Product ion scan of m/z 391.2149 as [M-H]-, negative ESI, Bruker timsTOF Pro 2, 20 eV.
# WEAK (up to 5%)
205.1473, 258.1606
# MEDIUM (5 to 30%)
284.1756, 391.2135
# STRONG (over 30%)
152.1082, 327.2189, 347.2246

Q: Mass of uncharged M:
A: 392.2224
Q: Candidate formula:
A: C20H29FN4O3
Q: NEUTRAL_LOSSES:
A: CO2 (carbon dioxide) to 347.2246
Q: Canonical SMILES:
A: CN(CC1CC(F)CN1Cc1cnn(C)c1)C(=O)C1(C(=O)O)CC2CCC1C2
